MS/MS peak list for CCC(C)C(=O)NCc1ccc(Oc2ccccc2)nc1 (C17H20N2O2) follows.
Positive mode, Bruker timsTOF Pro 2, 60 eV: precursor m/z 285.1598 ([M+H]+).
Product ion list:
> 199.0880, 100
> 108.0453, 94
> 77.0394, 83
> 154.0663, 58
> 156.0817, 50
> 128.0624, 46
> 80.0498, 44
> 184.0764, 39
> 123.0560, 33
> 104.0501, 27
> 127.0549, 25
> 129.0704, 24
> 108.0683, 24
> 107.0612, 21
> 144.0817, 21
> 78.0341, 20
